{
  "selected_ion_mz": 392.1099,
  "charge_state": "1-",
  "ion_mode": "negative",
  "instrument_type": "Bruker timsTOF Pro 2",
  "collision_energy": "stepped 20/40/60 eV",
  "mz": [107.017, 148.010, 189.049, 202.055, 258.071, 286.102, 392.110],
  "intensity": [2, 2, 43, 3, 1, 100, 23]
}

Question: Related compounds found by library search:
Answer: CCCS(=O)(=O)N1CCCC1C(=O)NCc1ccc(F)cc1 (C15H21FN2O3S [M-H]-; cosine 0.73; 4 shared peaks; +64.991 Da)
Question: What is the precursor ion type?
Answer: [M-H]-
Question: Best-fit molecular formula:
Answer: C18H23N3O3S2
Question: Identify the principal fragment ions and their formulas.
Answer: 286.102 C15H16N3OS-; 202.055 C8H12NO3S-; 189.049 C10H9N2S-
Question: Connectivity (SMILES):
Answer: CCCS(=O)(=O)N1CCCC1C(=O)Nc1ccc2nc(C3CC3)sc2c1
